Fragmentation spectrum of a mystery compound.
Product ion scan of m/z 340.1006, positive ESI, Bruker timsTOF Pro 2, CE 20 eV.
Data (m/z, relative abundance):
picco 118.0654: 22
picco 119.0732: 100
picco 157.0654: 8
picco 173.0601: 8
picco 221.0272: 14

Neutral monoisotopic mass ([M+H]+): 340.1006 - 1.0073 = 339.0933 Da
75 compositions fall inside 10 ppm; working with C19H17NO3S (+1.2 ppm; RDBE 12).
Fragments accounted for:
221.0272 C11H9O3S+, loss of C8H9N
157.0654 C11H9O+, loss of C8H9NO2S
119.0732 C8H9N+, loss of C11H9O3S
118.0654 C8H8N+, loss of C11H10O3S
Compound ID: 1-[(4-methoxynaphthalen-1-yl)sulfonyl]-2,3-dihydro-1H-indole; molecular formula C19H17NO3S; SMILES COc1ccc(S(=O)(=O)N2CCc3ccccc32)c2ccccc12
